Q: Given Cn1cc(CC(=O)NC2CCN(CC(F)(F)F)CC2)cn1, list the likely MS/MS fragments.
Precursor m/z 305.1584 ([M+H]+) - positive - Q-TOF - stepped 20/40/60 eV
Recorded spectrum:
305.1588 = 98 (C13H20F3N4O+) / 206.1288 = 5 (C11H16N3O+) / 183.1106 = 14 (C7H14F3N2+) / 166.0843 = 100 (C7H11F3N+) / 164.0682 = 5 (C7H9F3N+) / 138.0527 = 13 (C5H7F3N+) / 123.0553 = 5 (C6H7N2O+) / 112.0369 = 9 (C3H5F3N+) / 110.0215 = 12 (C3H3F3N+) / 95.0606 = 59 (C5H7N2+) / 92.0309 = 3 (C3H4F2N+) / 83.0102 = 2 (C2H2F3+)
